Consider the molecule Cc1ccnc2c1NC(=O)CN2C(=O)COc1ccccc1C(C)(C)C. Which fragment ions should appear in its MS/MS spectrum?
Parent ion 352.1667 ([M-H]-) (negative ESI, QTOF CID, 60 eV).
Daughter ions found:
117.044:3[C7H5N2-] 132.057:100[C7H6N3-] 145.065:6[C10H9O-] 146.049:21[C8H6N2O-] 146.072:11[C8H8N3-] 147.057:5[C8H7N2O-] 149.098:69[C10H13O-] 160.052:26[C8H6N3O-] 162.067:20[C8H8N3O-] 174.067:7[C9H8N3O-] 202.063:34[C10H8N3O2-]
